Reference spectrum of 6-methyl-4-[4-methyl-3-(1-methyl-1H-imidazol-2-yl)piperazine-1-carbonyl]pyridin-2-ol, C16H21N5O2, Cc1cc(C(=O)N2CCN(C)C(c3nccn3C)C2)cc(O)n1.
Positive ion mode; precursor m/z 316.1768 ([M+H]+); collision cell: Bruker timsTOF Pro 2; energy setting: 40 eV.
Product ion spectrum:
30-100%: 83.0605 [C4H7N2+] 98.0843 [C5H10N2+] 136.0398 [C7H6NO2+] 234.1243 [C12H16N3O2+]
5-30%: 97.0767 [C5H9N2+] 108.0450 [C6H6NO+] 191.0826 [C10H11N2O2+] 203.0821 [C11H11N2O2+]
0-5%: 177.0674 [C9H9N2O2+] 193.0984 [C10H13N2O2+] 204.1138 [C11H14N3O+]
Collision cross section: 175.6
